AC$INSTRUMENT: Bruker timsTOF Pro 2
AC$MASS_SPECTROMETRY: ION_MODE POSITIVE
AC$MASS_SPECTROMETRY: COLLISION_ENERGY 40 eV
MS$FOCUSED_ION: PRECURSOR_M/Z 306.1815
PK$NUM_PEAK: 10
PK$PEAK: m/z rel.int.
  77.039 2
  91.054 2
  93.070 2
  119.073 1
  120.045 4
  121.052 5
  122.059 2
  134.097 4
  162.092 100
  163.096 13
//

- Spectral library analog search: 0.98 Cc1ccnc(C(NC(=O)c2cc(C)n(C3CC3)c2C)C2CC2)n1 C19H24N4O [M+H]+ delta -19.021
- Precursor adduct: [M+H]+
- What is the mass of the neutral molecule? 305.1739
- Possible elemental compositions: C16H23N3O3 (+0.9 ppm), C9H20FN9O2 (+6.0 ppm), C14H22F3N3O (+8.9 ppm), C12H19N9O (+9.7 ppm); 15 CHNOPSFCl formulas within 10 ppm
- From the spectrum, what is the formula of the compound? C16H23N3O3
- Annotate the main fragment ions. 162.092 C10H12NO+; 134.097 C9H12N+; 121.052 C7H7NO+; 120.045 C7H6NO+
- Best-matching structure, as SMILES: Cc1cc(C(=O)N2CCCC(O)(C(N)=O)C2)c(C)n1C1CC1
- What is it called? 1-(1-cyclopropyl-2,5-dimethyl-1H-pyrrole-3-carbonyl)-3-hydroxypiperidine-3-carboxamide
